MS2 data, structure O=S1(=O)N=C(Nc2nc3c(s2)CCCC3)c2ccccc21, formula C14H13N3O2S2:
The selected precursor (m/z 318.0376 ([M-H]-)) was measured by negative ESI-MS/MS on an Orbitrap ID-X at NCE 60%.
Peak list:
# Large (over 30%)
206.0020, 290.0055 [C12H8N3O2S2-], 318.0366 [C14H12N3O2S2-], 227.0639 [C13H11N2S-]
# Medium (5 to 30%)
81.9751 [C3NS-], 178.0436 [C8H8N3S-], 143.0607, 61.9700 [NOS-]
